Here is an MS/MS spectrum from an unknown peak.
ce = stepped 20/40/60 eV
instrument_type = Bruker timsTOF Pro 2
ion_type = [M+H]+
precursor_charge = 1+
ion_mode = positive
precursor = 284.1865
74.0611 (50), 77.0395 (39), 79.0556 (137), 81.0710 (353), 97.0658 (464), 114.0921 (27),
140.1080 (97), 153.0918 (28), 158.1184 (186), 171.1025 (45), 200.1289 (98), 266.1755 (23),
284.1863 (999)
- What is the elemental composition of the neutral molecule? C15H25NO4
- Proposed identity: 4-{1,8-dioxa-4-azaspiro[5.5]undecane-4-carbonyl}cyclohexan-1-ol
- Give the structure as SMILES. O=C(C1CCC(O)CC1)N1CCOC2(CCCOC2)C1
